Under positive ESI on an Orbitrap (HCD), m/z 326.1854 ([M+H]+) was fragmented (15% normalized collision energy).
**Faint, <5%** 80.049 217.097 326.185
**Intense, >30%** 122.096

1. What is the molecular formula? C19H23N3O2
2. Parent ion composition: C19H24N3O2+
3. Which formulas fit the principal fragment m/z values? 122.096 C8H12N+
4. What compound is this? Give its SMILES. CC(C)n1cccc1CNC(=O)COc1cccc2c1ccn2C
5. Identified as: EiM08-38372
